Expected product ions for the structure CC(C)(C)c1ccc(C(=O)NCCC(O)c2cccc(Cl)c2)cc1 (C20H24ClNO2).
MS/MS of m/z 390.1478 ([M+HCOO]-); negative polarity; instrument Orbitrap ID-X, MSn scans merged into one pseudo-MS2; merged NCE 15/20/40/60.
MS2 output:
s (30-100%)	176.1079 [C11H14NO-] / 344.1421 [C20H23ClNO2-]
m (5-30%)	44.9978
w (0-5%)	41.9981 [CNO-] / 232.1341 [C14H18NO2-]
